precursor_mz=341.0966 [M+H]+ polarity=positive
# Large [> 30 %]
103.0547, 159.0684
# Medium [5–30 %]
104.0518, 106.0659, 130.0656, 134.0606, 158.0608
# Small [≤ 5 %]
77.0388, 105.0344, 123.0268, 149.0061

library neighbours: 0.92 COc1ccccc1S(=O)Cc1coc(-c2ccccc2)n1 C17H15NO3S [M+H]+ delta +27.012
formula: C18H16N2O3S
fragments: 159.0684 C10H9NO+; 158.0608 C10H8NO+; 130.0656 C9H8N+; 106.0659 C7H8N+; 103.0547 C8H7+
name: 4-{[(2-phenyl-1,3-oxazol-4-yl)methanesulfinyl]methyl}benzamide
smiles: NC(=O)c1ccc(CS(=O)Cc2coc(-c3ccccc3)n2)cc1
instrument: Bruker timsTOF Pro 2
collision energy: 40 eV
